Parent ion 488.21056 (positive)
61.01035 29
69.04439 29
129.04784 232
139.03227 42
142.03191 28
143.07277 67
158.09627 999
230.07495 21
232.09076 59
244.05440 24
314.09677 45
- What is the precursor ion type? [M+H]+
- Give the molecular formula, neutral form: C27H29N5O2S
- Fragmentation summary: 158.09627 C11H12N+, 143.07277 C10H9N+, 129.04784 C5H9N2S+
- Predicted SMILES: Cc1ccc2[nH]cc(CCNC(=O)CCC(=O)N3CCSc4c3c(C)nn4-c3ccccc3)c2c1
- Instrument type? Orbitrap ID-X
- CE: 60% (normalized)
